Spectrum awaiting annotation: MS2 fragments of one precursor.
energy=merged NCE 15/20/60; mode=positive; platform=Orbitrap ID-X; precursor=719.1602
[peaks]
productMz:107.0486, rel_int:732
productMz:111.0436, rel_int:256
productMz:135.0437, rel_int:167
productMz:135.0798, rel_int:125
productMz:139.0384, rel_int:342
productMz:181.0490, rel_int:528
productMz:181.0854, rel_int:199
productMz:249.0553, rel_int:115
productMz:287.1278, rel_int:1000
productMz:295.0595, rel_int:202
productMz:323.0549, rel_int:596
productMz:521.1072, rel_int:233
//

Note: [M+H]+ assumed; M = 719.1602 - 1.0073 = 718.1529 Da.
Accurate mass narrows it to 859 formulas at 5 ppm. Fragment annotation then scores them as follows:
C34H26N10O5S2 0.0 ppm, 100%
C28H25F3N10O8S -0.1 ppm, 100%
C40H24FN6O5P -0.1 ppm, 100%
C26H28F2N6O16 -0.1 ppm, 100%
C36H30O16 -0.6 ppm, 100%
Fragment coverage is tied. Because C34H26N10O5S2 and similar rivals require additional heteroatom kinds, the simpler C36H30O16 is chosen (-0.6 ppm; RDBE 22).
Explaining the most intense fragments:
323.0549 C18H11O6+, loss of C18H20O10
181.0490 C9H9O4+, loss of C27H22O12
139.0384 C7H7O3+, loss of C29H24O13
111.0436 C6H7O2+, loss of C30H24O14
107.0486 C7H7O+, loss of C29H24O15; hydroxybenzyl
Assigned: Salvianolic acid B / C36H30O16 / O=C(C=Cc1ccc(O)c2c1C(C(=O)OC(Cc1ccc(O)c(O)c1)C(=O)O)C(c1ccc(O)c(O)c1)O2)OC(Cc1ccc(O)c(O)c1)C(=O)O
What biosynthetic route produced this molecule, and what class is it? Shikimates and Phenylpropanoids > Lignans > Neolignans
